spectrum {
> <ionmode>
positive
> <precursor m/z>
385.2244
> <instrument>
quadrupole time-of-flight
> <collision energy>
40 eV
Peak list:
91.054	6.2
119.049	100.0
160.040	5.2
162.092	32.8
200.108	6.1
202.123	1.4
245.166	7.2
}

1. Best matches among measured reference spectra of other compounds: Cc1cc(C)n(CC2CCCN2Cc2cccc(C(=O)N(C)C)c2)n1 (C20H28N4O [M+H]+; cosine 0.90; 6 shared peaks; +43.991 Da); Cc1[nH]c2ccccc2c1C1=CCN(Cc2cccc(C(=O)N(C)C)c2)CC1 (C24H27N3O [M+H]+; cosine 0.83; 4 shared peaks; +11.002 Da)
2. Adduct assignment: [M+H]+
3. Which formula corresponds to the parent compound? C21H28N4O3
4. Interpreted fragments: 245.166 C15H21N2O+, 162.092 C10H12NO+, 119.049 C8H7O+
5. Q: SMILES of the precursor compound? CN(C)Cc1cccc(C(=O)N2CCCCC2c2nnc(C3CCCO3)o2)c1
